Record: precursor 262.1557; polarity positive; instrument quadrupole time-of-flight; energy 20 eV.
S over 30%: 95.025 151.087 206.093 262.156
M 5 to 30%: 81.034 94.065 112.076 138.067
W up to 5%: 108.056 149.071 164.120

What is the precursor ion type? [M+H]+. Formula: C14H19N3O2. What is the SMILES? c1cc(CN(C)C(=O)c2cnn(C(C)(C)C)c2)co1.
